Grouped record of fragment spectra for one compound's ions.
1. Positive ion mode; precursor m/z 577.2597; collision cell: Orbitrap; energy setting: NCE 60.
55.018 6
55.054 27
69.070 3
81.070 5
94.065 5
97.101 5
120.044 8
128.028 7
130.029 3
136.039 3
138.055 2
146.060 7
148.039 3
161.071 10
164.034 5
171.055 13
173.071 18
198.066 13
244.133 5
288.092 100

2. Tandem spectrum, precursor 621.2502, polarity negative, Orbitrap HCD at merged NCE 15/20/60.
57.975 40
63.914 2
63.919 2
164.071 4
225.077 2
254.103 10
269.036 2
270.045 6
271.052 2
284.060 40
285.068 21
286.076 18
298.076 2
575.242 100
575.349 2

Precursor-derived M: 576.2524 from 577.2597 as [M+H]+; 576.2520 from 621.2502 as [M+HCOO]-.
1. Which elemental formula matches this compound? C30H36N6O4S
2. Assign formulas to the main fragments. from the [M+HCOO]- precursor, 575.242 C30H35N6O4S-, 164.071 C9H10NO2-
3. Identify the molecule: IL-15-IN-1
4. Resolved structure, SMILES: CCOC(=O)c1cccc(NC(=O)CCCCCCCSc2nnc(Cc3nn(C)c(=O)c4ccccc34)n2C)c1
